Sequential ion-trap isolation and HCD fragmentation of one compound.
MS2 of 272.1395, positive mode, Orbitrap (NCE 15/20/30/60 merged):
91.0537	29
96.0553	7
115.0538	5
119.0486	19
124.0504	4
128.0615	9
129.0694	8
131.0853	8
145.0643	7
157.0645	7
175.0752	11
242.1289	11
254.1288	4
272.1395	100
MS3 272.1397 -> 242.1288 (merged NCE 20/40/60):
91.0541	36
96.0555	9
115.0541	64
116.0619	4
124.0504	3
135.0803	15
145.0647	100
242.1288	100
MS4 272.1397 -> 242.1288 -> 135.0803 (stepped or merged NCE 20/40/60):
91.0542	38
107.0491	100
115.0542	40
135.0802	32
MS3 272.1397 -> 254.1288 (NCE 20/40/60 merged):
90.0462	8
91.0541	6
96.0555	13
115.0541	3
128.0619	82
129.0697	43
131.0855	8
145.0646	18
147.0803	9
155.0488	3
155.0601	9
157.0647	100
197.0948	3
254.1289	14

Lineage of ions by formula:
C15H18N3O2+ -(CH2O)-> C14H16N3O+ -(C5H5N3)-> C9H11O+
C15H18N3O2+ -(H2O)-> C15H16N3O+
adduct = [M+H]+
formula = C15H17N3O2
smiles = Cn1cc(NC(=O)c2cccc(C3CCOC3)c2)cn1
